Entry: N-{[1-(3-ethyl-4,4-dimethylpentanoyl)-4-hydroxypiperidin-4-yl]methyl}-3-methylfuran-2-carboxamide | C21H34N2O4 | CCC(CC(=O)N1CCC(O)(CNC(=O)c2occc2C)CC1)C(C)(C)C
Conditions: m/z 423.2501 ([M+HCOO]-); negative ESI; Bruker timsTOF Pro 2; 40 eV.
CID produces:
**abundant [30-100%]** 156.139, 237.124, 377.244
**less abundant [5-30%]** 124.041, 192.065, 359.233
CCS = 214.4
